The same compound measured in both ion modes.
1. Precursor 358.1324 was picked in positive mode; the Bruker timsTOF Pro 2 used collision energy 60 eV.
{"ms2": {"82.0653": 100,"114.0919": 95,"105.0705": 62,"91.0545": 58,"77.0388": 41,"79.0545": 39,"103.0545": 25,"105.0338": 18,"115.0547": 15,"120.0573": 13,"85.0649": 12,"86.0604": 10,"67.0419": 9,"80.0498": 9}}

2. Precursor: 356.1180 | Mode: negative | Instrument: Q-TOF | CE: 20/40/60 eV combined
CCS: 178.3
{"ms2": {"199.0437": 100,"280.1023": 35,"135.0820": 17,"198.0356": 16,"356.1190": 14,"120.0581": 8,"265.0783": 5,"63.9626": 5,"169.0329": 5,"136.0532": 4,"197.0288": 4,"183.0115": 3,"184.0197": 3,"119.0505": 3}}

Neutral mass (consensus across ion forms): 357.1251 from 358.1324 as [M+H]+, 357.1253 from 356.1180 as [M-H]-
Question: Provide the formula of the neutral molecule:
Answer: C16H23NO6S
Question: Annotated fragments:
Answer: from the [M+H]+ precursor, 114.0919 C6H12NO+, 105.0705 C8H9+, 91.0545 C7H7+, 82.0653 C5H8N+, 77.0388 C6H5+
Question: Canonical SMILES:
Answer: COCC1(C(=O)O)CCCN1S(=O)(=O)c1ccc(OC)c(C)c1C
